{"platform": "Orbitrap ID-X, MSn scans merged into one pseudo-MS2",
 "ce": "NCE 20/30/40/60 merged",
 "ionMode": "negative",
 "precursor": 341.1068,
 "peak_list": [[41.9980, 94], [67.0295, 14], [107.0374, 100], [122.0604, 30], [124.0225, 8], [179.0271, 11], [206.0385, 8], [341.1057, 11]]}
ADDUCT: [M-H]-
NEUTRAL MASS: 342.1150
FORMULA: C17H18N4O2S
FRAGMENTS: 124.0225 C6H6NS-; 122.0604 C7H8NO-; 67.0295 C3H3N2-; 41.9980 CNO-
SMILES: COc1ccccc1NC(=O)NCC(c1cccs1)n1cccn1
